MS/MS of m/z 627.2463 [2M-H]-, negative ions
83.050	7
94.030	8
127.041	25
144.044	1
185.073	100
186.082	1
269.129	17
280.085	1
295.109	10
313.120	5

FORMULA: C17H18N2O4
PRECURSOR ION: C34H35N4O8-
GROUPS: carboxylic acid, amide, benzene ring, pyridine
SMILES: C(=O)(CC(C)(C)C(=O)O)Nc1cccc(Oc2ccccn2)c1
NAME: 2,2-dimethyl-3-{[3-(pyridin-2-yloxy)phenyl]carbamoyl}propanoic acid
INSTRUMENT: Bruker timsTOF Pro 2
COLLISION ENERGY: 60 eV
CCS: 235.8
